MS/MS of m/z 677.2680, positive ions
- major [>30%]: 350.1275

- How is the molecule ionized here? [2M+Na]+
- Candidate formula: C18H18FN3O2
- Instrument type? Bruker timsTOF Pro 2
- Collision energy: stepped 20/40/60 eV
- CCS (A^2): 241.0
